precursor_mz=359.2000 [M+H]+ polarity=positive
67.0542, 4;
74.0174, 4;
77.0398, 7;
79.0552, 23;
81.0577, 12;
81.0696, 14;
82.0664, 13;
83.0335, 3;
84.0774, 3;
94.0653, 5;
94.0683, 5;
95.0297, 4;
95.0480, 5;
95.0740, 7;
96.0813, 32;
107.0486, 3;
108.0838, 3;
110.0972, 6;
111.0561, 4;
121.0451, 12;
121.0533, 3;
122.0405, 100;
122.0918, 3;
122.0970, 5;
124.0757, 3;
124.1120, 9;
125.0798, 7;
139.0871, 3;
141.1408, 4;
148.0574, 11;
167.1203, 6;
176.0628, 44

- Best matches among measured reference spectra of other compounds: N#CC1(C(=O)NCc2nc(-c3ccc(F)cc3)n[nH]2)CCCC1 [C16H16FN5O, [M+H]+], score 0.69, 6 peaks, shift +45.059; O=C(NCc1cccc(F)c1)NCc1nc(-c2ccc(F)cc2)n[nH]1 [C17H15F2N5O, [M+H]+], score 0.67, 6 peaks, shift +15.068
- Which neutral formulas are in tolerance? C15H32FO6P (+1.9 ppm), C18H23FN6O (+2.8 ppm), C23H25F3 (+5.3 ppm), C20H26N2O4 (+9.7 ppm); 51 CHNOPSFCl formulas within 10 ppm
- Formula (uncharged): C18H23FN6O
- Structure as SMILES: CN1CCC2(CCN(C(=O)NCc3nc(-c4ccc(F)cc4)n[nH]3)C2)C1
- Instrument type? Bruker timsTOF Pro 2
- Energy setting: 60 eV
- Collision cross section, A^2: 255.0
